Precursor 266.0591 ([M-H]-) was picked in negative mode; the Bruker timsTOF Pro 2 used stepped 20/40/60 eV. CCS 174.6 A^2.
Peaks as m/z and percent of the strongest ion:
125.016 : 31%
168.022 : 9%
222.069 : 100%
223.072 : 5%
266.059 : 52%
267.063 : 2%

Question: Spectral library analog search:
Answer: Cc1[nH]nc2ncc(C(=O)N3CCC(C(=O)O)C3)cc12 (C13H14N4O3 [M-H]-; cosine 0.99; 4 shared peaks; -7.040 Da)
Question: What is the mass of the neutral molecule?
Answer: 267.0662
Question: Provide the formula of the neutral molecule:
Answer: C13H14ClNO3
Question: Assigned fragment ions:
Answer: 222.069 C12H13ClNO-; 168.022 C8H7ClNO-; 125.016 C7H6Cl-
Question: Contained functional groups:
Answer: carboxylic acid; amide; benzene ring; pyrrolidine; aryl chloride
Question: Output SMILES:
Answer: Cc1cc(Cl)ccc1C(=O)N1CCC(C(=O)O)C1
Question: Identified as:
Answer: 1-(4-chloro-2-methylbenzoyl)pyrrolidine-3-carboxylic acid
